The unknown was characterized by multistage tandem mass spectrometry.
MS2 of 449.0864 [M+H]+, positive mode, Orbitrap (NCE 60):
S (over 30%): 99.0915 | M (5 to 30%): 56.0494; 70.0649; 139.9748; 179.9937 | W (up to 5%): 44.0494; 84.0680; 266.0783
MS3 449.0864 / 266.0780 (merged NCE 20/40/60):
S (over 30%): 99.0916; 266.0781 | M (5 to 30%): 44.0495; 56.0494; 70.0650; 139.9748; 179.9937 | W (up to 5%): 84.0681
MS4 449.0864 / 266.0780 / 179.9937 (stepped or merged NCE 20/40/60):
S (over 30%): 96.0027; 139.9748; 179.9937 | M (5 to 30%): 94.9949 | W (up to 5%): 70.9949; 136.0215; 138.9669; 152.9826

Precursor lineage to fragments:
C20H22ClN4O2S2+, minus C8H6ClNO2 gives C12H16N3S2+, minus C4H10N2 gives C8H6NS2+
Best-fit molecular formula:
C20H21ClN4O2S2
Identify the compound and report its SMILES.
COc1ccc(Cl)cc1NC(=O)N1CCN(Cc2nc(-c3cccs3)cs2)CC1
